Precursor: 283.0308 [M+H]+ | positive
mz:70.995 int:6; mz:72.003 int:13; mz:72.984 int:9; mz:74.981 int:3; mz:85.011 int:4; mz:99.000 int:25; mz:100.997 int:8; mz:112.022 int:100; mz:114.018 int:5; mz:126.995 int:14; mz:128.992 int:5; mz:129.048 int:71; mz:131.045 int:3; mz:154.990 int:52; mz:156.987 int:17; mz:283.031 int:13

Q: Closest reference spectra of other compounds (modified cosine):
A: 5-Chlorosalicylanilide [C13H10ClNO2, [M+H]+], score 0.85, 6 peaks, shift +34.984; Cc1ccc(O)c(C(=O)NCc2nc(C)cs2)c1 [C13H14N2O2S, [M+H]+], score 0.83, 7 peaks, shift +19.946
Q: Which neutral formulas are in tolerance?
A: C7H14ClF2O5P (-0.1 ppm), C7H14ClF3N2S2 (-1.3 ppm), C12H11ClN2O2S (+1.9 ppm), C7H6ClF3N6O (-3.0 ppm); 59 CHNOPSFCl formulas within 10 ppm
Q: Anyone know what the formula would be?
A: C12H11ClN2O2S
Q: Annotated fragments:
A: 154.990 C7H4ClO2+, 129.048 C5H9N2S+, 126.995 C6H4ClO+, 112.022 C5H6NS+, 99.000 C5H4Cl+
Q: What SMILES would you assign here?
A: Cc1csc(CNC(=O)c2cc(Cl)ccc2O)n1
Q: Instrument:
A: Bruker timsTOF Pro 2
Q: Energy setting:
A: 20/40/60 eV combined
Q: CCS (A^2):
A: 162.7
